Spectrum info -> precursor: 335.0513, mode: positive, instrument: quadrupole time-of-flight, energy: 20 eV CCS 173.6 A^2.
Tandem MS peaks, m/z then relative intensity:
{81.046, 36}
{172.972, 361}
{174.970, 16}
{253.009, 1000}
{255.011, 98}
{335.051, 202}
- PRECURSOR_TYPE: [M+H]+
- Anyone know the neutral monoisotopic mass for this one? 334.0429
- What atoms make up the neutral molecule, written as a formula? C14H15BrN4O
- RDBE: 9
- Substructure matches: amide; pyridine; imidazole; aryl bromide
- What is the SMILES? O=C(CC1CC1)N(Cc1ncc[nH]1)c1cncc(Br)c1
